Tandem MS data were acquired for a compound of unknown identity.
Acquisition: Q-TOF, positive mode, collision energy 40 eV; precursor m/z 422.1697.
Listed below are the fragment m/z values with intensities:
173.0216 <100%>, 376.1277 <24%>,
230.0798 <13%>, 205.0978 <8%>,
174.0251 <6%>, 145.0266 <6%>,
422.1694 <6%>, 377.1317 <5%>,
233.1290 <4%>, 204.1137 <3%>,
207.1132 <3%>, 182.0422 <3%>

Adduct [M+H]+ -> M = 422.1697 - 1.0073 = 421.1624 Da
157 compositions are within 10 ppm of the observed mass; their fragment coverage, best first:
C18H23F4N3O4 -0.1 ppm, 100%
C16H20FN9O4 +0.5 ppm, 100%
C17H24N7O4P -0.7 ppm, 100%
C18H24ClN7O3 -1.2 ppm, 100%
C21H22F3N3O3 +2.6 ppm, 100%
No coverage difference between C21H22F3N3O3 and C18H23F4N3O4 was observed; formula = C21H22F3N3O3 (+2.6 ppm, RDBE 11).
The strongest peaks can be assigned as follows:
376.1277 C19H17F3N3O2+, loss of ethanol (C2H6O)
233.1290 C13H17N2O2+, loss of C8H6F3NO
230.0798 C11H11F3NO+, loss of C10H12N2O2
173.0216 C8H4F3O+, loss of C13H19N3O2
145.0266 C7H4F3+, loss of C14H19N3O3
Explained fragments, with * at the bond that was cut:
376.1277 *C(=O)c1ccc(N2CCCN(C(=O)c3ccccc3C(F)(F)F)CC2)nc1
233.1290 *CCCN(CC*)c1ccc(C(=O)OCC)cn1
173.0216 *C(=O)c1ccccc1C(F)(F)F
145.0266 *c1ccccc1C(F)(F)F
Verdict: CCOC(=O)c1ccc(N2CCCN(C(=O)c3ccccc3C(F)(F)F)CC2)nc1 (formula C21H22F3N3O3).
